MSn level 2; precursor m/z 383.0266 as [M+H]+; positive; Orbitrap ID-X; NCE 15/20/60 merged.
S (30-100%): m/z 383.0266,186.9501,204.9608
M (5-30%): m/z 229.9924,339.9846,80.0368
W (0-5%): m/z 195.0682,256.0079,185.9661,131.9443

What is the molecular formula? C15H16BrClN4O. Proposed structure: Cn1cc(Br)c(C(=O)N2CCN(c3cccc(Cl)c3)CC2)n1.
